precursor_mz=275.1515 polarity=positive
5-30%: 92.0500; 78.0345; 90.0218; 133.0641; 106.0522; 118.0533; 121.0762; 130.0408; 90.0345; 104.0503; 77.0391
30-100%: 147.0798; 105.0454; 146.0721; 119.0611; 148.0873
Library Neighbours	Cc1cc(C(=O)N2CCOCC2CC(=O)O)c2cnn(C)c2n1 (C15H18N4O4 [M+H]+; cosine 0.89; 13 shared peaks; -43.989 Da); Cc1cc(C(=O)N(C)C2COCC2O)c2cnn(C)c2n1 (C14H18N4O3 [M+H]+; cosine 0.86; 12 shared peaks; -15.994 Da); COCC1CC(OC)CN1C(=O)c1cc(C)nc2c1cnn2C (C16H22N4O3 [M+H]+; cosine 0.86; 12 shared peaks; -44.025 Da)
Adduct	[M+H]+
Formula	C14H18N4O2
Fragments	148.0873 C8H10N3+, 146.0721 C8H8N3+, 130.0408 C7H4N3+, 92.0500 C6H6N+, 90.0345 C6H4N+
Smiles	C1N(C(=O)c2cc(C)nc3c2cnn3C)CCC1(C)O
Name	1-{1,6-dimethyl-1H-pyrazolo[3,4-b]pyridine-4-carbonyl}-3-methylpyrrolidin-3-ol
Instrument	Bruker timsTOF Pro 2
Collision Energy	60 eV
